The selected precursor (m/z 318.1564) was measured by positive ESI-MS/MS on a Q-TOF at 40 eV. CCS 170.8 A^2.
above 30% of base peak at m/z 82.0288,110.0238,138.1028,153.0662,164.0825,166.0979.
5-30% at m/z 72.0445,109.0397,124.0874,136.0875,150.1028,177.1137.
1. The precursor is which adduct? [M+H]+
2. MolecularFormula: C15H19N5O3
3. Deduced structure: Cc1cc(C(=O)N2CCOC(c3ccnc(N(C)C)n3)C2)on1
